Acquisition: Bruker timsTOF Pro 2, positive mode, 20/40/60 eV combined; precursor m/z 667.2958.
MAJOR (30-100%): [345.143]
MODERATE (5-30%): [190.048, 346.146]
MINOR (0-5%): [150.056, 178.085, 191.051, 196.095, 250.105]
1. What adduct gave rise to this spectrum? [2M+Na]+
2. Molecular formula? C16H22N2O5
3. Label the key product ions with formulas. 345.143 C16H22N2NaO5+; 250.105 C11H17NNaO4+; 190.048 C8H9NNaO3+
4. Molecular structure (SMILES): O=C(O)CCN(C(=O)CCn1ccccc1=O)C1CCOCC1
